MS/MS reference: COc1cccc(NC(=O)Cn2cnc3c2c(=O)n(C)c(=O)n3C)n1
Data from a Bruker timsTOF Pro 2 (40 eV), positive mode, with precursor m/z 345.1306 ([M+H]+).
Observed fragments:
81.0457 4
108.0565 4
109.0405 7
125.0717 3
136.0512 8
137.0715 2
149.0827 4
150.0431 3
165.0663 12
193.0724 100
Collision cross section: 178.6
